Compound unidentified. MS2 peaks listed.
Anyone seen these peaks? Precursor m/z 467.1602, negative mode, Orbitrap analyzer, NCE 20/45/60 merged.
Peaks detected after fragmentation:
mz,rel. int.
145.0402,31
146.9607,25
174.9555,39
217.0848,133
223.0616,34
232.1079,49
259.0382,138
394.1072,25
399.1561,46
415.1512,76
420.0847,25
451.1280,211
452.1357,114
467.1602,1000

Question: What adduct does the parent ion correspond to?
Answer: [M-H]-
Question: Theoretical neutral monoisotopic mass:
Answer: 468.1677
Question: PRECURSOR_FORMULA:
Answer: C23H24ClN6O3-
Question: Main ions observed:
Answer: 452.1357 C22H21ClN6O3-; 451.1280 C22H20ClN6O3-; 415.1512 C22H19N6O3-; 399.1561 C22H19N6O2-; 223.0616 C12H7N4O-
Question: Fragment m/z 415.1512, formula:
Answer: C22H19N6O3-
Question: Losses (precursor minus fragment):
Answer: CH3 (a methyl radical) to 452.1357
Question: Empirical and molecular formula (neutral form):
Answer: C23H25ClN6O3
Question: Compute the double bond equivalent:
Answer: 14
Question: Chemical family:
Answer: Morpholines
Question: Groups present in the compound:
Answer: amide; methoxy; aniline nitrogen; benzene ring; morpholine; pyrimidine; aryl chloride
Question: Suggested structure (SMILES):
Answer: CNC(=O)c1ccccc1Nc1nc(Nc2ccc(N3CCOCC3)cc2OC)ncc1Cl
